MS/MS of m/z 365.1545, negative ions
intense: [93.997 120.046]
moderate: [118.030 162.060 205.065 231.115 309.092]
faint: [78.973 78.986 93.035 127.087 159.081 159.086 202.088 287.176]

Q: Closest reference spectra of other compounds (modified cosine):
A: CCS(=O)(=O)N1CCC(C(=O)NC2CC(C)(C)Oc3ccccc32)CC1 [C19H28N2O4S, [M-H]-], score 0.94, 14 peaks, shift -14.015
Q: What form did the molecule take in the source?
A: [M-H]-
Q: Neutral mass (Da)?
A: 366.1613
Q: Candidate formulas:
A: C18H26N2O4S (+1.2 ppm), C16H31O5PS (-3.3 ppm), C17H31ClO4S (-3.8 ppm), C15H22N6O5 (-9.3 ppm); 76 CHNOPSFCl formulas within 10 ppm
Q: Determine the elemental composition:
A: C18H26N2O4S
Q: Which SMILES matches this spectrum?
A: CC1(C)CC(NC(=O)C2CCN(S(C)(=O)=O)CC2)c2ccccc2O1
Q: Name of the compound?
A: N-(2,2-dimethyl-3,4-dihydro-2H-1-benzopyran-4-yl)-1-methanesulfonylpiperidine-4-carboxamide
Q: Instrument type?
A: Bruker timsTOF Pro 2
Q: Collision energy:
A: 40 eV
Q: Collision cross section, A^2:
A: 188.3
